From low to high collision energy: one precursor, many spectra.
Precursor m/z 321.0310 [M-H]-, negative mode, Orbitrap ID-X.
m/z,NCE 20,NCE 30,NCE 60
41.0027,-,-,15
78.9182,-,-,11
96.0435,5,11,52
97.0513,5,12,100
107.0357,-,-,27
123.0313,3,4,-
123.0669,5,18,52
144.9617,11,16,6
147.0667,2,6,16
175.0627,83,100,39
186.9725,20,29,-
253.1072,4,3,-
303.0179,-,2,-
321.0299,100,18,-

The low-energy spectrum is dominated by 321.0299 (C14H11Cl2N4O-), the high-energy spectrum by 97.0513 (C3H5N4-).
What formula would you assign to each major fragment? 175.0627 C8H7N4O-; 147.0667 C7H7N4-; 144.9617 C6H3Cl2-; 97.0513 C3H5N4-; 96.0435 C3H4N4-. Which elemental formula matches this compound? C14H12Cl2N4O. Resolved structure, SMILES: Cc1nc(NCc2ccc(-c3cc(Cl)cc(Cl)c3)o2)n[nH]1.
